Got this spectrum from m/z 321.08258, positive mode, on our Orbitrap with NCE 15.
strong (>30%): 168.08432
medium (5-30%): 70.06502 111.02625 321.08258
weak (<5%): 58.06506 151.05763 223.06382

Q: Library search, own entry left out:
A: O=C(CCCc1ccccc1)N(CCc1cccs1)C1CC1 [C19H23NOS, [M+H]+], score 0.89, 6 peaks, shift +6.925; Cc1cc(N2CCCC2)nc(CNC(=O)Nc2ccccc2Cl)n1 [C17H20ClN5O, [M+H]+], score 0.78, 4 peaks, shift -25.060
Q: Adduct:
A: [M+H]+
Q: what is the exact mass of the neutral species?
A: 320.0750
Q: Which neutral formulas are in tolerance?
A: C16H17ClN2OS (+0.9 ppm), C15H17N2O2PS (+1.5 ppm), C13H18ClFN2O2S (-2.7 ppm), C8H21ClN4O3S2 (+2.9 ppm), C12H15F2N2O4P (+4.9 ppm); 39 CHNOPSFCl formulas within 5 ppm
Q: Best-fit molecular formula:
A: C16H17ClN2OS
Q: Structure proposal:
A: O=C(Nc1ccccc1Cl)N(CCc1cccs1)C1CC1
